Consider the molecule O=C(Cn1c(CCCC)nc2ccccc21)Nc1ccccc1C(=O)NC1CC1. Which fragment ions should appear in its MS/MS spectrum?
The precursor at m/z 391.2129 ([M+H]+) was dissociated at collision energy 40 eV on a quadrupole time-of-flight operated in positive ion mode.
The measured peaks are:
334.156 (999) C20H20N3O2+
187.124 (261) C12H15N2+
215.119 (116) C13H15N2O+
145.077 (94) C9H9N2+
132.069 (66) C8H8N2+
274.098 (44) C17H12N3O+
173.108 (43) C11H13N2+
Ion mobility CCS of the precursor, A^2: 201.4
